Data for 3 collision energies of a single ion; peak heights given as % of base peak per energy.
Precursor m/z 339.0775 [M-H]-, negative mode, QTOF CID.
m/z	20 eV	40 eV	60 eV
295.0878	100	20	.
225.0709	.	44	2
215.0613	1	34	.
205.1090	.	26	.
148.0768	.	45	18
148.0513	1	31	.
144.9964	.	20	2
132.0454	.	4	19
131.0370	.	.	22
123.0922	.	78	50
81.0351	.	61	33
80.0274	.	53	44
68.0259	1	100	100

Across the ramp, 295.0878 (C12H15N4O3S-) is the base peak at the low end and 68.0259 (C2H2N3-) at the high end.
- Give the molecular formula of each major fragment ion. 295.0878 C12H15N4O3S-, 215.0613 C7H11N4O2S-, 144.9964 C5H5O3S-, 123.0922 C7H11N2-, 81.0351 C5H5O-, 68.0259 C2H2N3-
- Suggest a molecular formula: C13H16N4O5S
- Proposed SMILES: Cc1cc(S(=O)(=O)N2CCCC(n3ccnn3)C2)oc1C(=O)O
